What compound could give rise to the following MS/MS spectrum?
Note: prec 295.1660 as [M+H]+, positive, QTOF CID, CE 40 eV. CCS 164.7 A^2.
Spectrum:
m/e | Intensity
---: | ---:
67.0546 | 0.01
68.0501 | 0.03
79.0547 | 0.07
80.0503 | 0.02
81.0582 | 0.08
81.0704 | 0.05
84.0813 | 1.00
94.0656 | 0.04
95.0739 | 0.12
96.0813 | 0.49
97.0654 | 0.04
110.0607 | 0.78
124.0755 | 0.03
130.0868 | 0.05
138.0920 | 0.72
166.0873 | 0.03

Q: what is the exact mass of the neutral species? 294.1580. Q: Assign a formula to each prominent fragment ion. 138.0920 C8H12NO+; 110.0607 C6H8NO+; 84.0813 C5H10N+. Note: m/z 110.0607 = C6H8NO+. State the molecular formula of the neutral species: C15H22N2O4. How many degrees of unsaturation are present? 6. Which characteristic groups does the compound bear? carboxylic acid; amide. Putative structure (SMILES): Cc1noc(C)c1CC(C)C(=O)NC1(C(=O)O)CCCC1. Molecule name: 1-[3-(3,5-dimethyl-1,2-oxazol-4-yl)-2-methylpropanamido]cyclopentane-1-carboxylic acid.
